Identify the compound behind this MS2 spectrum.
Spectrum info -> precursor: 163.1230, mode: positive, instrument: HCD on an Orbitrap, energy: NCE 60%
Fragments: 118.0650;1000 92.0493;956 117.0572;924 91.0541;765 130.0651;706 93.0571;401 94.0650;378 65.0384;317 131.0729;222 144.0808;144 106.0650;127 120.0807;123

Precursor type [M+H]+; M(neutral) = 163.1230 - 1.0073 = 162.1157 Da.
One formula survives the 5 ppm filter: C10H14N2, +0.2 ppm off, RDBE 5.
Proposed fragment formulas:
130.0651 C9H8N+, loss of CH7N
118.0650 C8H8N+, loss of C2H7N
117.0572 C8H7N+, loss of C2H8N
94.0650 C6H8N+, loss of C4H7N
93.0571 C6H7N+, loss of C4H8N
92.0493 C6H6N+, loss of C4H9N
91.0541 C7H7+, loss of C3H8N2
Here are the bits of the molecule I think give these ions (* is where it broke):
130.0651 *CCCC(*)c1cccnc1
118.0650 *CCC(*)c1cccnc1
117.0572 *CCC(*)c1cccnc1
94.0650 *C(*)c1cccnc1
Identified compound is 3-(piperidin-2-yl)pyridine; C10H14N2; c1cncc(C2CCCCN2)c1
